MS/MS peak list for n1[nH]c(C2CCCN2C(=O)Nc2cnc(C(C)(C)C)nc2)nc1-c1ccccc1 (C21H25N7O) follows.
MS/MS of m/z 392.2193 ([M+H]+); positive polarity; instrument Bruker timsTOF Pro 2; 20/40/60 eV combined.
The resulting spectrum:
392.220 6
215.130 88
198.103 9
178.098 100
163.074 16
162.066 4
148.051 4
146.072 43
122.036 5
70.066 4
Collision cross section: 203.2
